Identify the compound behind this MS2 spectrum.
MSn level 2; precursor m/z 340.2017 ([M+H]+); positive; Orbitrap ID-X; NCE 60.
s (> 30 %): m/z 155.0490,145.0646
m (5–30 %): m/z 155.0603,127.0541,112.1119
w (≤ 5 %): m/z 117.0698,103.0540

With [M+H]+ as the ion type, we get M = 340.2017 - 1.0073 = 339.1944.
Mass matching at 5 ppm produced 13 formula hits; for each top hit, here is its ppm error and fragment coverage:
C10H23F2N9O2 +0.4 ppm, 65%
C20H25N3O2 -0.7 ppm, 100%
C15H26ClN7 +1.8 ppm, 90%
C13H22FN9O +3.8 ppm, 41%
Fragments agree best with C20H25N3O2, which has 10 rings plus double bonds and a -0.7 ppm error.
Assign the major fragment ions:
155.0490 C11H7O+, loss of C9H19N3O
127.0541 C10H7+, loss of C10H19N3O2
112.1119 C7H14N+, loss of C13H12N2O2
Pieces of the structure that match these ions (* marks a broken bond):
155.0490 *C(=O)c1ccc2ccccc2c1
127.0541 *c1ccc2ccccc2c1
112.1119 *CC1CCN(C)CC1
Solution: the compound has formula C20H25N3O2 and SMILES CN1CCC(CNC(=O)CNC(=O)c2ccc3ccccc3c2)CC1.
